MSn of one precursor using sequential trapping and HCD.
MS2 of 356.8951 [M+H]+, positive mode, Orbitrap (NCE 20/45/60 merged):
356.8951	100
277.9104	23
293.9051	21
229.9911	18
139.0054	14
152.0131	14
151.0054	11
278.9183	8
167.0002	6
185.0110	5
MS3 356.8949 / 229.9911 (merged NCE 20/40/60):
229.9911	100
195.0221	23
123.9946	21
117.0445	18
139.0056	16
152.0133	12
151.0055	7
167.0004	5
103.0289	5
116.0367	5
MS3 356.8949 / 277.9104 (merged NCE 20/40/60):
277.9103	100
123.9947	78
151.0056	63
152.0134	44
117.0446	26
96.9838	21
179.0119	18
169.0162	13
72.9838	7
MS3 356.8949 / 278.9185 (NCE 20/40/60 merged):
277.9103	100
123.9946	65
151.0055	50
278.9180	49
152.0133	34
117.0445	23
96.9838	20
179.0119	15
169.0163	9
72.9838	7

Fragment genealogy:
C8H7ClIN2O2S+, minus I gives C8H7ClN2O2S+
C8H7ClIN2O2S+, minus CH3O2S gives C7H4ClIN2+
C8H7ClIN2O2S+, minus CH2O2S gives C7H5ClIN2+
formula	C8H6ClIN2O2S
smiles	CS(=O)(=O)c1nc2cc(I)c(Cl)cc2[nH]1
